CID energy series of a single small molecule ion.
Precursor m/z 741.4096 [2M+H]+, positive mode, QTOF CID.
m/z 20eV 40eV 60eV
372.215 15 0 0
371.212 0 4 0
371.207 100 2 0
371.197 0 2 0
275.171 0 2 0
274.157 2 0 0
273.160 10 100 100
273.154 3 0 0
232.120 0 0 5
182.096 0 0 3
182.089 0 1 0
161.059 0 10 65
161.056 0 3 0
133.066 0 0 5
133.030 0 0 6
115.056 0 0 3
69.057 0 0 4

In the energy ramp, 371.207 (C20H27N4O3+) starts as the base peak and 273.160 (C16H21N2O2+) ends as it.
What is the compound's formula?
C20H26N4O3
Enter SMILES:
C=CCOc1ccccc1C(=O)N1CCN(C(C)c2nc(CC)no2)CC1
Compound:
1-[1-(3-ethyl-1,2,4-oxadiazol-5-yl)ethyl]-4-[2-(prop-2-en-1-yloxy)benzoyl]piperazine
